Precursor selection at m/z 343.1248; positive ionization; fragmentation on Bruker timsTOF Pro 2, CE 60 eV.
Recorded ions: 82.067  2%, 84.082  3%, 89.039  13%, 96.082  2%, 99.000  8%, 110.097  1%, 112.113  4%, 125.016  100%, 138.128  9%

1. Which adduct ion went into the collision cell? [M+H]+
2. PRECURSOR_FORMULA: C16H24ClN2O2S+
3. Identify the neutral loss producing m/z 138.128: C7H8ClNO2S
4. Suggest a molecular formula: C16H23ClN2O2S
5. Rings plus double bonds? 6
6. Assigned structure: O=S1(=O)CC(NCc2ccc(Cl)cc2)C(N2CCCCC2)C1
